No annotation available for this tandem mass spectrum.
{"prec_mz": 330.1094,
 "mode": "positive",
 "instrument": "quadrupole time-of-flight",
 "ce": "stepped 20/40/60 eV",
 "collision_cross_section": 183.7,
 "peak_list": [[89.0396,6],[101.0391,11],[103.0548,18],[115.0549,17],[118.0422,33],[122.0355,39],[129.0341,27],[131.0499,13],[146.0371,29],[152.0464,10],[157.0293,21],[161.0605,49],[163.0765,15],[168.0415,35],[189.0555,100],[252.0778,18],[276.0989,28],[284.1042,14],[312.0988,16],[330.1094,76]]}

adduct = [M+H]+
neutral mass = 329.1012
formula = C16H15N3O5
smiles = COc1cccc2c1OCC(C(=O)Nc1ccn(CC(=O)O)n1)=C2
